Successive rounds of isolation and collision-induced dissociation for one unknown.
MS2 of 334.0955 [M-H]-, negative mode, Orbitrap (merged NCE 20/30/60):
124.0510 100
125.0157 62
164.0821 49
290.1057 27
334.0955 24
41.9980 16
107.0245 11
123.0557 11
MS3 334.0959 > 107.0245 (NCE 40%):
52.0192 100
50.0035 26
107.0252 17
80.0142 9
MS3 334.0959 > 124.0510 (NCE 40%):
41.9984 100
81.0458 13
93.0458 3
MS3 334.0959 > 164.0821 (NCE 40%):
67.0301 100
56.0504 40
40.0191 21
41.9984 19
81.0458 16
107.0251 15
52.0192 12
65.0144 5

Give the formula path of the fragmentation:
C16H17ClN3O3- -(C11H14ClNO2)-> C5H3N2O-
C16H17ClN3O3- -(C11H11ClO2)-> C5H6N3O-
C16H17ClN3O3- -(C8H7ClO2)-> C8H10N3O-
{"formula": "C16H18ClN3O3", "smiles": "CC(C)(Cc1ccccc1Cl)NC(=O)Cn1ccc(C(=O)O)n1"}
